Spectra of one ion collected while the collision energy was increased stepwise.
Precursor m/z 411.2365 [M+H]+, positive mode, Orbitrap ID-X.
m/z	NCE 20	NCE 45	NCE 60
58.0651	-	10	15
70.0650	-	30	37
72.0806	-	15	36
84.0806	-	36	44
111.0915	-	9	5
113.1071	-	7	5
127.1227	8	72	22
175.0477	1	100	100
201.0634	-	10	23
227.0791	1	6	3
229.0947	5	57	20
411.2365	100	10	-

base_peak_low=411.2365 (C21H30F3N4O+); base_peak_high=175.0477 (C7H6F3N2+)
Formula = C21H29F3N4O
Smiles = CCN1CCN(CC#CCOC2CCN(c3cc(C(F)(F)F)ccn3)CC2)CC1
